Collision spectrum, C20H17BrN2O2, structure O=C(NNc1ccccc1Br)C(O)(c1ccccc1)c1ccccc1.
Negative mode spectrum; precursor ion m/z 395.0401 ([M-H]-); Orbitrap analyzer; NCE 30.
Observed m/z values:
+++ [> 30 %] | 78.918; 169.960
++ [5–30 %] | 210.068; 211.075; 395.039
+ [≤ 5 %] | 41.998; 183.081; 210.950
